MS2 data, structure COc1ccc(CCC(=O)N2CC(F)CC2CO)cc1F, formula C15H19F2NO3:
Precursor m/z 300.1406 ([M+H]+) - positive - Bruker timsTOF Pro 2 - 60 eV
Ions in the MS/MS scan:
77.039:16
80.050:5
82.066:21
91.054:4
96.037:11
102.072:30
105.034:15
109.045:10
120.082:5
124.032:8
138.048:2
139.056:100
CCS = 160.9
